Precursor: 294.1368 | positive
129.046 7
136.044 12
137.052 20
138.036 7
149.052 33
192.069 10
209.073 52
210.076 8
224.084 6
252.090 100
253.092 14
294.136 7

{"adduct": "[M+H]+", "neutral_mass": "293.1288", "candidate_formulas": "C12H23NO5S (-0.6 ppm), C13H16FN5O2 (+2.5 ppm), C7H18F3N5O4 (-5.3 ppm), C12H20FNO6 (+7.0 ppm), C16H23NS2 (+8.0 ppm); 22 CHNOPSFCl formulas within 10 ppm", "formula": "C13H16FN5O2", "neutral_losses": "C3H6 (propene) to 252.090", "groups": "amide; methoxy; benzene ring; aryl fluoride", "smiles": "COCC(=O)Nc1ccc(-c2nnnn2C(C)C)c(F)c1", "instrument": "Bruker timsTOF Pro 2", "collision_energy": "20/40/60 eV combined", "ccs": "170.0"}
